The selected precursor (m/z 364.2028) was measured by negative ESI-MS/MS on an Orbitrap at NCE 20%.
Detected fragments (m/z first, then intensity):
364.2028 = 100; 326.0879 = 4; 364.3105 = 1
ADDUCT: [M-H]-
FORMULA: C22H27N3O2
